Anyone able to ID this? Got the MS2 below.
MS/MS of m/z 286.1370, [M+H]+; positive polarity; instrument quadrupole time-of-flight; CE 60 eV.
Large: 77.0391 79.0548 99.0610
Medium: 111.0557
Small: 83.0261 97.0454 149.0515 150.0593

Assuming [M+H]+, subtracting the adduct gives 286.1370 - 1.0073 = 285.1297 Da for the neutral.
Against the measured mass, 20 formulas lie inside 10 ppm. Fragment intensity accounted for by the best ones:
C14H21FNO2P +1.2 ppm, 100%
C13H17F2N3O2 +2.9 ppm, 100%
C13H20FN3OS -4.9 ppm, 100%
Equal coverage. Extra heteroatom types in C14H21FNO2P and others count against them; C13H17F2N3O2 stands (+2.9 ppm, RDBE 6).
So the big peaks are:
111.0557 C5H7N2O+, loss of C8H11F2NO
99.0610 C6H8F+, loss of C7H10FN3O2
79.0548 C6H7+, loss of C7H11F2N3O2
77.0391 C6H5+, loss of C7H13F2N3O2
The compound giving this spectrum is 5-[1-(3,3-difluorocyclohexanecarbonyl)azetidin-3-yl]-3-methyl-1,2,4-oxadiazole, C13H17F2N3O2, SMILES Cc1noc(C2CN(C(=O)C3CCCC(F)(F)C3)C2)n1.
